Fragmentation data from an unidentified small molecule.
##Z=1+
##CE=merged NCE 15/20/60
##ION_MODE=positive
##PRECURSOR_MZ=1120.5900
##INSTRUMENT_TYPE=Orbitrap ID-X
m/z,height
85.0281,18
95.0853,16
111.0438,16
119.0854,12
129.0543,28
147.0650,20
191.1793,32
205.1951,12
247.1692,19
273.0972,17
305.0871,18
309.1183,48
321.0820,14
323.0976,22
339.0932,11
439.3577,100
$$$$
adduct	[M+NH4]+
formula	C54H86O23
smiles	CC1OC(OC2C(C(=O)O)OC(OC3CCC4(C)C(CCC5(C)C4CC=C4C6CC(C)(C)CCC6(C(=O)OC6OC(CO)C(O)C(O)C6O)CCC45C)C3(C)C)C(OC3OC(CO)C(O)C(O)C3O)C2O)C(O)C(O)C1O
reported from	Schefflera arboricola
